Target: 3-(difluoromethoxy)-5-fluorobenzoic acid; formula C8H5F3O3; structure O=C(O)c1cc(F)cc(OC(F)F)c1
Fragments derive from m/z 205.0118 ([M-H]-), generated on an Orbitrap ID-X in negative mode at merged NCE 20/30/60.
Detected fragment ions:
strong (>30%): 93.014 [C6H2F-] 111.025 [C6H4FO-] 113.021 [C6H3F2-] 161.022 [C7H4F3O-]
medium (5-30%): 73.008 [C6H-] 205.011 [C8H4F3O3-]
weak (<5%): 141.016 [C7H3F2O-]
